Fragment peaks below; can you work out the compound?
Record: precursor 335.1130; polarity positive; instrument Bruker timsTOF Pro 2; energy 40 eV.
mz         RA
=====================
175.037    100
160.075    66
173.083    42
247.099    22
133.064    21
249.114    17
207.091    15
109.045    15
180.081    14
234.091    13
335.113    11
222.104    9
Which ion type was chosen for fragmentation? [M+H]+. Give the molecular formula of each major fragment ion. 249.114 C15H13N4+, 180.081 C13H10N+, 175.037 C8H6F3O+. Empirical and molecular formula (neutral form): C16H13F3N4O. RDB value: 11. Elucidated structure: FC(F)(F)Oc1cccc(CNc2cccc(-c3nnc[nH]3)c2)c1.
